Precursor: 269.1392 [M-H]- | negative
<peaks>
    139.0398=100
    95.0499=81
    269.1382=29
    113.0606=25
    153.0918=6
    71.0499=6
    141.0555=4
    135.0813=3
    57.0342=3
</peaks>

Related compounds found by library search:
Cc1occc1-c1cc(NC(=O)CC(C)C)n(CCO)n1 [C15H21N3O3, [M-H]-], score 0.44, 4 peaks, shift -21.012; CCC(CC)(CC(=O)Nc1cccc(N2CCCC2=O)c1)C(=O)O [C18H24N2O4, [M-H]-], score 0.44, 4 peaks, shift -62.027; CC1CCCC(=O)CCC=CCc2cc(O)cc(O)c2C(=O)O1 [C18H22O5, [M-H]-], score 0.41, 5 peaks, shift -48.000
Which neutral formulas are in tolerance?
C12H24F2O2S (-0.1 ppm), C14H22O5 (-0.9 ppm), C9H23ClN4O3 (+2.3 ppm), C7H19FN6O4 (+4.8 ppm); 10 CHNOPSFCl formulas within 5 ppm
Molecular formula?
C14H22O5
Chemical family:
Organoheterocyclic compounds > Pyrans > Pyranones and derivatives
Connectivity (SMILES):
Cc1c(O)cc(CC(O)C(C)C(O)C(C)C)oc1=O
Instrument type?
Orbitrap ID-X
Energy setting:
20% (normalized)
